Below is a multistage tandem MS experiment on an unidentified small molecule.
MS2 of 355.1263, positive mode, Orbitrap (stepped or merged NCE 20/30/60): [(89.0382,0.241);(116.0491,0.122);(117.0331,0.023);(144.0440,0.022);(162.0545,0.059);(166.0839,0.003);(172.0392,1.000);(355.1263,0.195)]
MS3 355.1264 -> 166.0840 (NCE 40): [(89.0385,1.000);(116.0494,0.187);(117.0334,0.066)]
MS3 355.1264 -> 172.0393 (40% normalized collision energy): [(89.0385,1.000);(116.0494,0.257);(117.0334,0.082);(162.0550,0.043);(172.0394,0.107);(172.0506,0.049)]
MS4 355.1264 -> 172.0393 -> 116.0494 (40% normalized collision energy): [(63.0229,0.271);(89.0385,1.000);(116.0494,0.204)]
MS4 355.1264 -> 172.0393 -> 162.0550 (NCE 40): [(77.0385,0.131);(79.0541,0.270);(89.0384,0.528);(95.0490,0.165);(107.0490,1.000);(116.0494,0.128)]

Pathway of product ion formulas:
C17H18F3N2O3+ -(C10H7NO3)-> C7H11F3N+
C17H18F3N2O3+ -(C7H12F3NO)-> C10H6NO2+ -(C2O2)-> C8H6N+
{"adduct": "[M+H]+", "formula": "C17H17F3N2O3", "smiles": "O=C(c1ccc(-c2cnco2)cc1)N1CCCC(O)(C(F)(F)F)CC1"}
